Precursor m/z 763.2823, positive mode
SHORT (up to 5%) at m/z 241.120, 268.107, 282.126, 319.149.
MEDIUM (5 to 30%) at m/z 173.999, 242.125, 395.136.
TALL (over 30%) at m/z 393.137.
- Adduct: [2M+Na]+
- Suggest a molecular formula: C19H22N4O2S
- Predicted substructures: amide; nitrile; thioether; pyridine
- Annotated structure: Cc1c(C#N)c(NC(=O)CSc2ccccn2)n(CC2CCCO2)c1C
- Compound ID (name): N-{3-cyano-4,5-dimethyl-1-[(oxolan-2-yl)methyl]-1H-pyrrol-2-yl}-2-(pyridin-2-ylsulfanyl)acetamide
- Which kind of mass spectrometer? Bruker timsTOF Pro 2
- Which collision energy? 60 eV
- CCS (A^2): 279.8
